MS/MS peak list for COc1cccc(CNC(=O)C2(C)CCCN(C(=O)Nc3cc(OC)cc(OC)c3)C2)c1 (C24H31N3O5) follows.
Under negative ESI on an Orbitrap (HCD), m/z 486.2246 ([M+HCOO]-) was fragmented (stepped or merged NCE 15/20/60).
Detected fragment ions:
mz,intensity,formula
192.1021,29,C11H14NO2-
261.1598,100,C15H21N2O2-
440.2183,35,C24H30N3O5-
